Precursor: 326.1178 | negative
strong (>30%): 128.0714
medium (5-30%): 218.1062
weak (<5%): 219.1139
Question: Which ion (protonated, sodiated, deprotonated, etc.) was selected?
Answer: [M-H]-
Question: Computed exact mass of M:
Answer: 327.1253
Question: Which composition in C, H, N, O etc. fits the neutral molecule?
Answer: C14H21N3O4S
Question: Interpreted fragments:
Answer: 218.1062 C12H14N2O2-; 128.0714 C6H10NO2-
Question: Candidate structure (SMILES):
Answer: CN(C)S(=O)(=O)Nc1cccc(OC(=O)N2CCCCC2)c1
Question: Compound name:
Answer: 3-((Dimethylsulfamoyl)amino)phenyl piperidine-1-carboxylate
Question: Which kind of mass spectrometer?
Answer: Orbitrap ID-X
Question: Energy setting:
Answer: NCE 60
